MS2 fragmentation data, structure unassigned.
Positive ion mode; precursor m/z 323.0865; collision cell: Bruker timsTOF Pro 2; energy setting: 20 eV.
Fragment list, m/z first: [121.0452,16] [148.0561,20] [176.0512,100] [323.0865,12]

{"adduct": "[M+H]+", "formula": "C15H15FN2O3S", "smiles": "c1cc(-c2nc(CN(CC#C)S(=O)(=O)CC)co2)ccc1F", "name": "N-{[2-(4-fluorophenyl)-1,3-oxazol-4-yl]methyl}-N-(prop-2-yn-1-yl)ethane-1-sulfonamide"}
